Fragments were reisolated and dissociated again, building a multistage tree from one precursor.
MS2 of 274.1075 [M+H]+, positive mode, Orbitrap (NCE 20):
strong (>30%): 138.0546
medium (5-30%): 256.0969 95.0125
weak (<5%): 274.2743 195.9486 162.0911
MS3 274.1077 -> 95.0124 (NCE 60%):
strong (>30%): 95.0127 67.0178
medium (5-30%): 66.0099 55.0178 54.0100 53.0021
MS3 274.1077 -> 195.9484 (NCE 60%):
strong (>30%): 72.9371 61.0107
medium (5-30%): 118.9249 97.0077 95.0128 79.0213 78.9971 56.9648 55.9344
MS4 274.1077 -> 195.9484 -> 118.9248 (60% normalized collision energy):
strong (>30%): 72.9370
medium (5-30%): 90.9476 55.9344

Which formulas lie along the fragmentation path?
C15H16NO4+ -(C10H13NO2)-> C5H3O2+
Question: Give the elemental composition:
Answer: C15H15NO4
Question: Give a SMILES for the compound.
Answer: O=C(c1ccoc1)N1CCOc2ccccc2C1CO
